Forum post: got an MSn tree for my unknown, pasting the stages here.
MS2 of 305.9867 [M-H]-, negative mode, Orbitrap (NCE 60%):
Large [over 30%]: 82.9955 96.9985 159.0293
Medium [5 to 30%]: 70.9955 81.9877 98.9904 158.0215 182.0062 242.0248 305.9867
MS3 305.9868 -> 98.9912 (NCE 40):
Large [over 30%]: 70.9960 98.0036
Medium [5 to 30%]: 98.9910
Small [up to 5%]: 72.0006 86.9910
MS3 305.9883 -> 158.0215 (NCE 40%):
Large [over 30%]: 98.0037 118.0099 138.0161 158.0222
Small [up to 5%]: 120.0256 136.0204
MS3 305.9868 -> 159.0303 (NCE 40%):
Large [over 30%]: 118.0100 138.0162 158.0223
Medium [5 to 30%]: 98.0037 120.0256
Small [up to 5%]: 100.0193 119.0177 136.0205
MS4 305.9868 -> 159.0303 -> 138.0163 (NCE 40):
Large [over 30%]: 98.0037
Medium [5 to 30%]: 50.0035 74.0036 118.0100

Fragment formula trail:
C11H7F3NO2S2- -(C4H4O2S2)-> C7H3F3N-
C11H7F3NO2S2- -(C4H3O2S2)-> C7H4F3N- -(FH2)-> C7H2F2N-
Molecular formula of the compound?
C11H8F3NO2S2
Best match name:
N-[3-(trifluoromethyl)phenyl]-2-thiophenesulfonamide
What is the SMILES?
O=S(=O)(Nc1cccc(C(F)(F)F)c1)c1cccs1
